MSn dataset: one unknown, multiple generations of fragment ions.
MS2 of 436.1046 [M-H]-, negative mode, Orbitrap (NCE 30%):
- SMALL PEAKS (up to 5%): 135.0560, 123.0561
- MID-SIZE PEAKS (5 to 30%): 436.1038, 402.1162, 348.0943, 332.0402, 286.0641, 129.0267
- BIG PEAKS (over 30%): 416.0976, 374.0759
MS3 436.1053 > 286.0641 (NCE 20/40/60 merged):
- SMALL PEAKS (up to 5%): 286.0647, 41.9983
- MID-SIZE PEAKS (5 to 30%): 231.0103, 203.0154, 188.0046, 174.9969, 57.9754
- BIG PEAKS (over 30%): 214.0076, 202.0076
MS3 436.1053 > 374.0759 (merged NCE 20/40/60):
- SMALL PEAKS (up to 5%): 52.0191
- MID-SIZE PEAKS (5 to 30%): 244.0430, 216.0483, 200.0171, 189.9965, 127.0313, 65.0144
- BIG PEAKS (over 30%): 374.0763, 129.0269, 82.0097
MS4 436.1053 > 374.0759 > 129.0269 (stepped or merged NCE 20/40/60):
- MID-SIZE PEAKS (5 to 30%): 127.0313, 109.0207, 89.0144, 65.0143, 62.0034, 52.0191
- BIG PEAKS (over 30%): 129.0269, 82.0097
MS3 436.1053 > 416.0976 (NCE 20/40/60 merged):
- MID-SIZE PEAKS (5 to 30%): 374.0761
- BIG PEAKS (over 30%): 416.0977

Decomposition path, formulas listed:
C19H17F3N5O2S- -(CH3FN2)-> C18H14F2N3O2S- -(C13H11NO2S)-> C5H3F2N2-
C19H17F3N5O2S- -(FH)-> C19H16F2N5O2S-
1. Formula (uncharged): C19H18F3N5O2S
2. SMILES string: CC1OCC2(c3cc(NC(=O)c4cnc(C(F)F)cn4)ccc3F)N=C(N)SCC12
3. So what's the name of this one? Elenbecestat
